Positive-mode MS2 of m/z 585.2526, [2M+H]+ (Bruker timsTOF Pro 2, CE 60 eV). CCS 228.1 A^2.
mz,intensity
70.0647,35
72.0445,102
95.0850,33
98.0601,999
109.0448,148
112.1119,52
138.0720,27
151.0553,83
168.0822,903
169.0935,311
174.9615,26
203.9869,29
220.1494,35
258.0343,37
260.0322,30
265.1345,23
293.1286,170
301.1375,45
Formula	C15H17FN2O3
Fragments	168.0822 C9H11FNO+; 151.0553 C9H8FO+; 112.1119 C7H14N+; 109.0448 C7H6F+; 98.0601 C5H8NO+; 72.0445 C3H6NO+; 70.0647 C4H8N+
Smiles	O=C1CCCC(C(=O)N2CCOc3cccc(F)c3C2)N1
Name	(6R)-6-(6-fluoro-2,3,4,5-tetrahydro-1,4-benzoxazepine-4-carbonyl)piperidin-2-one
